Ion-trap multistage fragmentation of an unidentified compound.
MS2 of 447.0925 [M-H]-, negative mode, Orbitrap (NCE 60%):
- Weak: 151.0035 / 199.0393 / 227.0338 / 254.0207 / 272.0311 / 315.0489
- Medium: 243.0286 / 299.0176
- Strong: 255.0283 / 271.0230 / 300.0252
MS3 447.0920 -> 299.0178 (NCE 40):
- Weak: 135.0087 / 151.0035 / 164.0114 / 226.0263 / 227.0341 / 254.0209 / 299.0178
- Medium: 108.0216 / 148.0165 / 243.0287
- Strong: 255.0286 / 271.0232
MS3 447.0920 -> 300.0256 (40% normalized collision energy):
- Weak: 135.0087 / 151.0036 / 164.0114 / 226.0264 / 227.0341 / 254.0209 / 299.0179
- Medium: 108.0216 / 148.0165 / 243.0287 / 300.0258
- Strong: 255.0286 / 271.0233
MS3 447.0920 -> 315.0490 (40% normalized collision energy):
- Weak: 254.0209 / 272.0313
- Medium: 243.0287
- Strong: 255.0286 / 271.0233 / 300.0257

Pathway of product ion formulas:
C21H19O11- -(C6H12O4)-> C15H7O7-
C21H19O11- -(C6H11O4)-> C15H8O7-
C21H19O11- -(C5H8O4)-> C16H11O7-
FORMULA: C21H20O11
CLASS: Flavonoid glycosides
NAME: Quercetin 3-methyl ether 3'-xyloside
SMILES: c1c(O)cc2oc(-c3ccc(O)c(OC4OCC(O)C(O)C4O)c3)c(OC)c(=O)c2c1O
